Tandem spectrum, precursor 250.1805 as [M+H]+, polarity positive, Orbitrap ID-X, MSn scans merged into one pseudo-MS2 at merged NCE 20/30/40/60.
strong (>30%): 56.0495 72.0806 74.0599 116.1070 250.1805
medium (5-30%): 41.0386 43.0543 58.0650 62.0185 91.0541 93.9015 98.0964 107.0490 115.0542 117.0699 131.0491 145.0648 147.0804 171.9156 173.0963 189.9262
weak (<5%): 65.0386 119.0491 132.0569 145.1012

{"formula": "C15H23NO2", "name": "Alprenolol", "smiles": "CC(C)NCC(O)COc1ccccc1CC=C"}
